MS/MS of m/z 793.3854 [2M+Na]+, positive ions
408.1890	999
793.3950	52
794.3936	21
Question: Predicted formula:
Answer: C19H26F3N3O2
Question: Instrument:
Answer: Bruker timsTOF Pro 2
Question: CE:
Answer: 20 eV
Question: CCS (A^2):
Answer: 264.3
